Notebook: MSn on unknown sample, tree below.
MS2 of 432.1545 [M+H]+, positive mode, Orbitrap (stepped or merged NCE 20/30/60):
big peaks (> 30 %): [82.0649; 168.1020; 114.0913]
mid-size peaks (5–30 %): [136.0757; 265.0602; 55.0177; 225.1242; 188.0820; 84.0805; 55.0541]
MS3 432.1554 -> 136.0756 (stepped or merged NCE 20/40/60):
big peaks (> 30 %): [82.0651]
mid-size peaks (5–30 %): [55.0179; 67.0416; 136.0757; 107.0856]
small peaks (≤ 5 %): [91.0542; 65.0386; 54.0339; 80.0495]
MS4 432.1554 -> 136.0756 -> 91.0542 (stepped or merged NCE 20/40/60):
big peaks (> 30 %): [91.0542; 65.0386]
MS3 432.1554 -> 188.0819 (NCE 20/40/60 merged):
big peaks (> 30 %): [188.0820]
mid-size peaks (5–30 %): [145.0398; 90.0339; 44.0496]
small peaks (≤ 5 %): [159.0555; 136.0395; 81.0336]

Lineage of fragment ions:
C19H23ClN7O3+ -(C11H13ClN6O2)-> C8H10NO+ -(CH3NO)-> C7H7+
Q: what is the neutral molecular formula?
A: C19H22ClN7O3
Q: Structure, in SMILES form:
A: C=CC(=O)N1CC(COc2nc(Nc3cnn(C)c3)nc3[nH]cc(Cl)c23)C(OC)C1
